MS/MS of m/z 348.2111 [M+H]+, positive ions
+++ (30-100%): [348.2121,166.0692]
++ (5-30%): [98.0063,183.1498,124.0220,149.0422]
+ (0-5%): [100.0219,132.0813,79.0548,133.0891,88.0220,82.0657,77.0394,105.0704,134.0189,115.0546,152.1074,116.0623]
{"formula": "C19H29N3OS", "fragments": "183.1498 C10H19N2O+; 166.0692 C9H12NS+; 98.0063 C4H4NS+", "smiles": "O=C1CCCCN1C1CCN(Cc2cnc(C3CCCC3)s2)CC1", "instrument": "Bruker timsTOF Pro 2", "collision_energy": "stepped 20/40/60 eV", "ccs": "188.8"}
